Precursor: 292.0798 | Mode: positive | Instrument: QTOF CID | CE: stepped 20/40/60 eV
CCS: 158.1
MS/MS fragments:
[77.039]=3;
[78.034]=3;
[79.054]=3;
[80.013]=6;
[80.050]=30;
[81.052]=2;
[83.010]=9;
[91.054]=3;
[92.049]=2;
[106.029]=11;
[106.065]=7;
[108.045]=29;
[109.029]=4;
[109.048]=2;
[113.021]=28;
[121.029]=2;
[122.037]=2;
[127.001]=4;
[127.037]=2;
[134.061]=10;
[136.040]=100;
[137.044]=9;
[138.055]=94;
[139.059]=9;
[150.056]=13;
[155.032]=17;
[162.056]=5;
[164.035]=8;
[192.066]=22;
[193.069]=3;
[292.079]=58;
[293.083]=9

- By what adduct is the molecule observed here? [M+H]+
- What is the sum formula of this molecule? C12H12F3NO4
- Inferred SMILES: FC(F)(F)COCCC(=O)Nc1ccc2c(c1)OCO2
- Which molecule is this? N-(1,3-dioxaindan-5-yl)-3-(2,2,2-trifluoroethoxy)propanamide
